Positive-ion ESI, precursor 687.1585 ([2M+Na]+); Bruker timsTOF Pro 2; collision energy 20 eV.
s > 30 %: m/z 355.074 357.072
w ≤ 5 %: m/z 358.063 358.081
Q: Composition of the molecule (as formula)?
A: C16H14ClFN4O
